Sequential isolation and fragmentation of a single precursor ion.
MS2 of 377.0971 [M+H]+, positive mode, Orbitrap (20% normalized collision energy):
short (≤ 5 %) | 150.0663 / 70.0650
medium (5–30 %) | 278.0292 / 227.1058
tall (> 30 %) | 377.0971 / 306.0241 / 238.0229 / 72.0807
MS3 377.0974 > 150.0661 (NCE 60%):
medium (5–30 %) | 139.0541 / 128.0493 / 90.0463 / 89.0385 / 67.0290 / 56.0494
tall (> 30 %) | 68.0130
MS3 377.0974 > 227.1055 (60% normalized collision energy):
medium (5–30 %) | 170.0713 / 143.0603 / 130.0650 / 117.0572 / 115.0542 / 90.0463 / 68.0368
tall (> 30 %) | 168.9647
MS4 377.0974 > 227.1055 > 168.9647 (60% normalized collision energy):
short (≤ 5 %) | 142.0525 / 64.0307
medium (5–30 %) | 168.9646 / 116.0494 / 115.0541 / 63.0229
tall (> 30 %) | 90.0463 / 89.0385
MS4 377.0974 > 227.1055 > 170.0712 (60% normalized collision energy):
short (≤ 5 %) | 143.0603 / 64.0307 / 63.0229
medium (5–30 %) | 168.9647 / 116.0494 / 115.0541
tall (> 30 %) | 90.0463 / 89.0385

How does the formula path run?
C17H22BrN4O+ -(C10H14BrN)-> C7H8N3O+
C17H22BrN4O+ -(C4H9BrN)-> C13H13N3O+
Q: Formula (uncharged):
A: C17H21BrN4O
Q: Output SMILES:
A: CCn1cc(NC(=O)C(c2ccc(Br)cc2)N2CCCC2)cn1
